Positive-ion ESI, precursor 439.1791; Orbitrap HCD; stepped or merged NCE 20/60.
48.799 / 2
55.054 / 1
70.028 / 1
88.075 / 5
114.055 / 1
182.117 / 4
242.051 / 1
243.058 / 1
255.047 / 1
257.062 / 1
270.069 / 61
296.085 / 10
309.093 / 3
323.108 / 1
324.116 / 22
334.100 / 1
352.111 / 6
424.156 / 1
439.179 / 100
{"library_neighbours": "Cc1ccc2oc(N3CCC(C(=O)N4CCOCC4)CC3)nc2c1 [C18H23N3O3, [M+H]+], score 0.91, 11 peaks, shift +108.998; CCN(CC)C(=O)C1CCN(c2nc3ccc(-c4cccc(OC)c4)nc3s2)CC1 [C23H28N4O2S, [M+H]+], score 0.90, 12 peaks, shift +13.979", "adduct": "[M+H]+", "neutral_mass": "438.1726", "formula": "C23H26N4O3S", "fragments": "352.111 C19H18N3O2S+; 324.116 C18H18N3OS+; 296.085 C16H14N3OS+; 270.069 C14H12N3OS+; 88.075 C4H10NO+", "smiles": "C1CC(C(=O)N2CCOCC2)CCN1c1nc2ccc(-c3ccc(OC)cc3)nc2s1", "name": "4-{1-[5-(4-METHOXYPHENYL)-[1,3]THIAZOLO[5,4-B]PYRIDIN-2-YL]PIPERIDINE-4-CARBONYL}MORPHOLINE"}
